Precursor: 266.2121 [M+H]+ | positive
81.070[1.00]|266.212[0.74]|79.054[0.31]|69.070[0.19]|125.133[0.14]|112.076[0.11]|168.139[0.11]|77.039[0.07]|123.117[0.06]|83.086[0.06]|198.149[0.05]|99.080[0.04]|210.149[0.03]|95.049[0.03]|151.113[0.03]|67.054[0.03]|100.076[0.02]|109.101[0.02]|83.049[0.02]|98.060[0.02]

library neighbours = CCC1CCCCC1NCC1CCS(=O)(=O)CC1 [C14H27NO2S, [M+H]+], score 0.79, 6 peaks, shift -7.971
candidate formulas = C9H27N7S (-0.2 ppm), C13H28FNO3 (-1.9 ppm), C16H27NO2 (+2.4 ppm), C11H28ClN5 (+5.7 ppm), C9H24FN7O (+8.2 ppm)
formula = C16H27NO2
fragments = 81.070 C6H9+, 79.054 C6H7+, 69.070 C5H9+
smiles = CC(C)=CC1C(C(=O)NC2CCC(O)CC2)C1(C)C
instrument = Bruker timsTOF Pro 2
collision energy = stepped 20/40/60 eV
ccs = 166.9
